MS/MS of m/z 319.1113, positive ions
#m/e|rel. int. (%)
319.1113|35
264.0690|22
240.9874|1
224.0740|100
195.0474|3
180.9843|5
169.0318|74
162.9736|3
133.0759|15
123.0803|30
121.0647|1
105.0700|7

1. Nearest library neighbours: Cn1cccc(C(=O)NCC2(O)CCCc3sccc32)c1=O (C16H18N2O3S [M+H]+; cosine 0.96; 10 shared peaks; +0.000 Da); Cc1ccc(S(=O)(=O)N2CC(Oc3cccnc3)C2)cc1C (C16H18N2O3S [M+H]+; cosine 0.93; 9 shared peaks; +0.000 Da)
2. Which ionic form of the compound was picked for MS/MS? [M+H]+
3. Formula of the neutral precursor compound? C16H18N2O3S
4. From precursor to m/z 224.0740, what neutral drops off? C5H5NO
5. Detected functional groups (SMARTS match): sulfonamide; benzene ring; pyridine
6. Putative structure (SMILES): c1cc(C)c(S(=O)(=O)N2CC(Oc3ccncc3)C2)cc1C
7. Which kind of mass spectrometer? Orbitrap ID-X
8. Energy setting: 20% (normalized)
